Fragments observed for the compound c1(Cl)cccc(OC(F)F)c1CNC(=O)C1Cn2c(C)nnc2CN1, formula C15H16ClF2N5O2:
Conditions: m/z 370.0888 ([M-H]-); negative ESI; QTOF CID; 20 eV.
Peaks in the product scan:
233.0664 14
320.0919 67
335.0891 100
338.0831 6
349.0724 15
Collision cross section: 186.6
